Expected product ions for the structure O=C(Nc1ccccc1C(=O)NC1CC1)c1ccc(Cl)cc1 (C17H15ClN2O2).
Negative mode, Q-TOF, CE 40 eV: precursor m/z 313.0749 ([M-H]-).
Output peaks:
- 111.001(100%) C6H4Cl-
- 255.033(35%) C14H8ClN2O-
- 145.041(32%) C8H5N2O-
- 118.030(21%) C7H4NO-
- 194.038(18%)
- 183.055(14%) C11H7N2O-
- 230.038(12%) C13H9ClNO-
- 201.068(11%)
- 154.991(9%)
- 166.005(4%)
- 228.022(3%) C13H7ClNO-
Ion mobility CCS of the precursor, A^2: 172.4
